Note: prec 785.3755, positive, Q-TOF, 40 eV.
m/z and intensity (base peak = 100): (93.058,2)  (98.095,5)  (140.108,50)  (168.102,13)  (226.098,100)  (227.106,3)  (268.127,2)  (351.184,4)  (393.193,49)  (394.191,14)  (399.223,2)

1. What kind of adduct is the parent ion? [2M+H]+
2. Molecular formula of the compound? C22H24N4O3
3. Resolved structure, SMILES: CC(=O)NC(c1nc(-c2ccc(OCc3cccnc3)cc2)no1)C1CCCC1
